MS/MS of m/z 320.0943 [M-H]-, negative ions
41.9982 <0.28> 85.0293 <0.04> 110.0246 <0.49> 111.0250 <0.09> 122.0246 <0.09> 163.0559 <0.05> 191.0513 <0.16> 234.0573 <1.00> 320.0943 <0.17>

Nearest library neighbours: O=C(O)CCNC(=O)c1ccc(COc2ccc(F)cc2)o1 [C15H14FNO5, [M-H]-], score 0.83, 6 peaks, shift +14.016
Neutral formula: C16H16FNO5
Annotated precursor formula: C16H15FNO5-
Note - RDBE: 9
Present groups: carboxylic acid; amide; benzene ring; furan; aryl fluoride
Proposed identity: 3-({5-[(4-fluorophenoxy)methyl]furan-2-yl}formamido)butanoic acid
Give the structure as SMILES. O(Cc1ccc(C(=O)NC(C)CC(=O)O)o1)c1ccc(F)cc1
Which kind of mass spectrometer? Orbitrap ID-X
Energy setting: NCE 30%
